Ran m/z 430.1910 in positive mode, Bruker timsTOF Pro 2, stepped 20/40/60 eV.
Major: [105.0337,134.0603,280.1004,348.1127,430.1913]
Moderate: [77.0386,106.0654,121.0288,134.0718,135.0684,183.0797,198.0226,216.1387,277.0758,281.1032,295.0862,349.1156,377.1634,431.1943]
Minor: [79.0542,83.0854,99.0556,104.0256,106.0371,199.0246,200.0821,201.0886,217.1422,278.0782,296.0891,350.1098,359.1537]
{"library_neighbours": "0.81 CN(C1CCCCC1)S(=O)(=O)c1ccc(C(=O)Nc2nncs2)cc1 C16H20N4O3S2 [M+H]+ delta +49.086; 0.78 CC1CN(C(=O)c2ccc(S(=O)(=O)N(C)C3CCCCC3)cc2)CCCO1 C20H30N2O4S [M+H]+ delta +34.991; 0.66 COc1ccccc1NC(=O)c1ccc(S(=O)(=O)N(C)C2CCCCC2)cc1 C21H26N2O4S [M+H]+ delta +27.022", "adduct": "[M+H]+", "neutral_mass": "429.1835", "candidate_formulas": "C21H27N5O3S (+0.6 ppm), C18H34ClFNO5P (-2.3 ppm), C15H30Cl2FN7O2 (+3.5 ppm), C17H35NO7S2 (-4.1 ppm); 134 CHNOPSFCl formulas within 10 ppm", "formula": "C21H27N5O3S", "smiles": "Cc1cc(NC(=O)c2ccc(S(=O)(=O)N(C)C3CCCCC3)cc2)n(CCC#N)n1"}
